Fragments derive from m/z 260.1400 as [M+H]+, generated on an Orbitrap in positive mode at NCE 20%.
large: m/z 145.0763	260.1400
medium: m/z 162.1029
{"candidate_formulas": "C14H17N3O2 (+2.5 ppm), C12H22NO3P (-3.9 ppm), C11H21ClF3N (+4.9 ppm); 8 CHNOPSFCl formulas within 5 ppm", "formula": "C14H17N3O2", "groups": "amide, pyridine, imidazole", "smiles": "C(NC(=O)C1CCOC1)c1cn2c(C)cccc2n1"}
